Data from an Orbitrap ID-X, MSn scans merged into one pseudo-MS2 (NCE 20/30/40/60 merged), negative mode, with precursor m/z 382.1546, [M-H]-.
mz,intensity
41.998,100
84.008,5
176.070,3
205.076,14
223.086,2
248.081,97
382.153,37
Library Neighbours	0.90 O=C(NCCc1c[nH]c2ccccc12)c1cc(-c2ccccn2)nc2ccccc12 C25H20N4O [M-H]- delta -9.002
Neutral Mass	383.1634
Formula	C24H21N3O2
Fragments	248.081 C15H10N3O-; 205.076 C14H9N2-; 41.998 CNO-
Groups	amide; alcohol; benzene ring; pyridine
Smiles	O=C(NC(CO)Cc1ccccc1)c1cc(-c2ccccn2)nc2ccccc12
